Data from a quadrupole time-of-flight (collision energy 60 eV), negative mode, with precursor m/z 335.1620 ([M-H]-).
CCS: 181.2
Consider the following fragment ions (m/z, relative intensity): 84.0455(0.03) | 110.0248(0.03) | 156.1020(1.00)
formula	C17H24N2O5
rdbe	7
smiles	O=C(CCCNC(=O)c1ccco1)NC1CCCCCC1C(=O)O
